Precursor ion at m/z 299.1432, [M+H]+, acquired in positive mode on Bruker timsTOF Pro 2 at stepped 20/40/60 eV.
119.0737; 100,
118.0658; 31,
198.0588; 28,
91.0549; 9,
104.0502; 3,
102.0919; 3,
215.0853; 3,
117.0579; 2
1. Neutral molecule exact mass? 298.1351
2. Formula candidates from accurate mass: C14H20ClFN4 (-0.4 ppm), C9H17F3N6O2 (-2.0 ppm), C14H22N2O3S (+2.7 ppm); 30 CHNOPSFCl formulas within 10 ppm
3. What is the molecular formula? C14H22N2O3S
4. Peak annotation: 198.0588 C9H12NO2S+; 119.0737 C8H9N+; 118.0658 C8H8N+; 91.0549 C7H7+
5. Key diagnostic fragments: 91.0549 = benzyl/tropylium
6. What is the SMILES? CC(C)CC(=O)NC(C)c1ccccc1NS(C)(=O)=O
